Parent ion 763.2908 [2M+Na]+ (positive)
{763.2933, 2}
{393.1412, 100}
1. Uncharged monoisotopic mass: 370.1504
2. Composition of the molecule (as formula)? C18H21F3N2O3
3. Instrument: Bruker timsTOF Pro 2
4. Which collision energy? 20 eV
5. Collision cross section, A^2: 252.4
